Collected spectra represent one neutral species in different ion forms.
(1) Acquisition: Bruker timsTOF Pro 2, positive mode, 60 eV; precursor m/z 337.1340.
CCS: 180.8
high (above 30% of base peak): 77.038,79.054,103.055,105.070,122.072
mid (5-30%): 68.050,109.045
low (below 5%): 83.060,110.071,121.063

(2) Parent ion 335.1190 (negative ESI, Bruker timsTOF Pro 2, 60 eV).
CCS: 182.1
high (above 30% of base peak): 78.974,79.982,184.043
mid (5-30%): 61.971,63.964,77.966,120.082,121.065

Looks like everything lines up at 336.1267 from 337.1340 as [M+H]+; 336.1263 from 335.1190 as [M-H]- neutral.
Question: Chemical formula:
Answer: C15H20N4O3S
Question: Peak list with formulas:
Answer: from the [M-H]- precursor, 184.043 C8H10NO2S-, 79.982 H2NO2S-, 78.974 HNO2S-, 77.966 NO2S-, 61.971 NOS-
Question: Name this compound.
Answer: 2-ethyl-N-{[5-(oxolan-3-yl)-4H-1,2,4-triazol-3-yl]methyl}benzene-1-sulfonamide
Question: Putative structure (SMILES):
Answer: CCc1ccccc1S(=O)(=O)NCc1nnc(C2CCOC2)[nH]1
